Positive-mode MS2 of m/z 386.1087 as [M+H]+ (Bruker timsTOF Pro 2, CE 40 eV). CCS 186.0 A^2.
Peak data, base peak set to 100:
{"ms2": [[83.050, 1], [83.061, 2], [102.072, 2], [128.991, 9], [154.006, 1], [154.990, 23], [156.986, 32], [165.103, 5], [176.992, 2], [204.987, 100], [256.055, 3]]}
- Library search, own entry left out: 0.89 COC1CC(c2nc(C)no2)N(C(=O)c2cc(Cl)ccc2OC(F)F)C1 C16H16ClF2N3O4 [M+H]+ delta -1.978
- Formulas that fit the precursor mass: C13H19F3N3O5P (0.0 ppm), C17H18ClF2N3O3 (+2.5 ppm), C10H17F2N7O5S (+8.9 ppm); 146 CHNOPSFCl formulas within 10 ppm
- Candidate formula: C17H18ClF2N3O3
- Assigned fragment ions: 204.987 C8H4ClF2O2+
- Connectivity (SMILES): CC(C)C(NC(=O)c1cc(Cl)ccc1OC(F)F)c1nc(C2CC2)no1
